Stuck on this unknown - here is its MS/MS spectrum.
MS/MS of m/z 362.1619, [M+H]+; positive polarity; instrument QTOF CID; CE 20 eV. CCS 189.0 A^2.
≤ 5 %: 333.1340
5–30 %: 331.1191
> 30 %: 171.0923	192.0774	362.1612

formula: C20H19N5O2
smiles: Cc1cc(C(=O)NCCc2ccn(-c3ccccc3)n2)c2c(C)noc2n1
